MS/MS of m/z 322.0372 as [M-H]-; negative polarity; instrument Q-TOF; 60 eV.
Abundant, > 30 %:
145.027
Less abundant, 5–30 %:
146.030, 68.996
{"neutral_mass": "323.0439", "formula": "C12H12F3NO4S", "groups": "carboxylic acid, sulfonamide, benzene ring, pyrrolidine, trifluoromethyl", "smiles": "c1ccc(S(=O)(=O)N2CCCC2C(=O)O)c(C(F)(F)F)c1", "name": "1-[2-(trifluoromethyl)benzenesulfonyl]pyrrolidine-2-carboxylic acid"}
